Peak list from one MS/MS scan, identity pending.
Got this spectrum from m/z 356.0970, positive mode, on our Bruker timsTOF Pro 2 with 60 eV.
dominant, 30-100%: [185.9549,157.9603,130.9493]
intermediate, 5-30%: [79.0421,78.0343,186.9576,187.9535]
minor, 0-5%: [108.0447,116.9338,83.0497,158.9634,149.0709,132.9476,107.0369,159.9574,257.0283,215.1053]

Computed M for [M+H]+: 356.0970 - 1.0073 = 355.0897
The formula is C15H22BrN3O2 (+0.5 ppm, RDBE 6).
Reading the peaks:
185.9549 C6H5BrNO+, loss of C9H18N2O
157.9603 C5H5BrN+, loss of C10H18N2O2
108.0447 C6H6NO+, loss of C9H17BrN2O
83.0497 C5H7O+, loss of C10H16BrN3O
79.0421 C5H5N+, loss of C10H18BrN2O2
78.0343 C5H4N+, loss of C10H19BrN2O2
Structure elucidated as CCN1CCN(C(=O)c2cc(Br)cn2C)CC12CCOC2; its formula is C15H22BrN3O2.
